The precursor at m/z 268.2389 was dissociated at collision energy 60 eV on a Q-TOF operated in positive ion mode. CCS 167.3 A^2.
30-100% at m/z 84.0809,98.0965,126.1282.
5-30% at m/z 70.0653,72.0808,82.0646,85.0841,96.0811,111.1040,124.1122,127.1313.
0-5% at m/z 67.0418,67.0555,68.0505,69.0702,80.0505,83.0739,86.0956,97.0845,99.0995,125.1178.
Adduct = [M+H]+
Formula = C15H29N3O
Smiles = C=CCC(CC)NC(=O)NC1CCN(CCC)CC1
